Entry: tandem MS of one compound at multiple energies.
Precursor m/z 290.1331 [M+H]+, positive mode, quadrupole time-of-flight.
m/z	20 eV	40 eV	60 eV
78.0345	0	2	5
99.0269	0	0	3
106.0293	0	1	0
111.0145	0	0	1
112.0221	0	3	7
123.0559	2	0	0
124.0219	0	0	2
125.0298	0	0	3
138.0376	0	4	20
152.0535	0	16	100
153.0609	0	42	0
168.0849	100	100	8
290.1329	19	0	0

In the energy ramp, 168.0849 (C9H14NS+) starts as the base peak and 152.0535 (C8H10NS+) ends as it.
Annotate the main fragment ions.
168.0849 C9H14NS+, 153.0609 C8H11NS+, 152.0535 C8H10NS+, 138.0376 C7H8NS+
Formula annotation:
C15H19N3OS
Connectivity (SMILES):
CC(NC(=O)c1ccccn1)c1nc(C(C)(C)C)cs1
